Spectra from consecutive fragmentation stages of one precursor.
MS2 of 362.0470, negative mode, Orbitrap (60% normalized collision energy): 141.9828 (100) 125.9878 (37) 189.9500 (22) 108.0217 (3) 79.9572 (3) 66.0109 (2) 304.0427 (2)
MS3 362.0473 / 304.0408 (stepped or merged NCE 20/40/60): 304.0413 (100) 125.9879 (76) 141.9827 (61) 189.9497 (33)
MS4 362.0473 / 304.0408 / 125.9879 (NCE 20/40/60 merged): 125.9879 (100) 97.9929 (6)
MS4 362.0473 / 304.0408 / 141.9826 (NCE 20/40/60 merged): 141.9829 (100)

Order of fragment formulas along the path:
C14H17ClNO6S-, minus C2H2O2 gives C12H15ClNO4S-, minus C6H12NO3S gives C6H3ClO-
- Identify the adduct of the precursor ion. [M-H]-
- Molecular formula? C14H18ClNO6S
- SMILES: O=S(=O)(c1ccc(OCC(=O)O)c(Cl)c1)N(C)C1CC(OC)C1
